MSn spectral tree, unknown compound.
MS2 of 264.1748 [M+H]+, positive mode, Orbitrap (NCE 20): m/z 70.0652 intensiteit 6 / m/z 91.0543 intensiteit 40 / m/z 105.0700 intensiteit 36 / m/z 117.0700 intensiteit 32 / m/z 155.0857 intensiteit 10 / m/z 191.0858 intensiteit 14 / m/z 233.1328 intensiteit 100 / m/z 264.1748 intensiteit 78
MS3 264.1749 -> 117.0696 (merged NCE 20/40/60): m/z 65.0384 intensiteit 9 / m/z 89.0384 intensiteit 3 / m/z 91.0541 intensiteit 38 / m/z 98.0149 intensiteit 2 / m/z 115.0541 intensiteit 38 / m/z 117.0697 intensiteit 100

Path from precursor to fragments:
C19H22N+ -(C10H13N)-> C9H9+
Formula	C19H21N
Class	Benzenoids > Dibenzocycloheptenes
Smiles	CNCCC=C1c2ccccc2CCc2ccccc21
Name	nortriptyline
